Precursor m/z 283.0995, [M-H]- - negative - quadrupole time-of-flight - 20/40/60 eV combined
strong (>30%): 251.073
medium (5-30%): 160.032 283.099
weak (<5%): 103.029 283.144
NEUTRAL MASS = 284.1073
FORMULA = C15H13FN4O
FRAGMENTS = 251.073 C14H8FN4-, 160.032 C8H3FN3-
SMILES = c1cnc(OC)c(CNc2ncnc3c(F)cccc23)c1
